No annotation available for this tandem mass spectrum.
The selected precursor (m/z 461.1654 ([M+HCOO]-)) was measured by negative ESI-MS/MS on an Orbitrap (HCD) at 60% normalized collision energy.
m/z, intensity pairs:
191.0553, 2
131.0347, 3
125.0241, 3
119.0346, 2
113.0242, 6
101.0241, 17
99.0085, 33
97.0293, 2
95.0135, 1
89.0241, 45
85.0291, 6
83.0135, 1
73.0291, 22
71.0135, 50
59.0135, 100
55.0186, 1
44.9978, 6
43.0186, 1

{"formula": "C19H28O10", "np_class": "Shikimates and Phenylpropanoids; Phenylethanoids (C6-C2); Phenylethanoids", "smiles": "c1cccc(CCOC2OC(COC3OCC(O)(CO)C3O)C(O)C(O)C2O)c1", "name": "Icariside D1"}
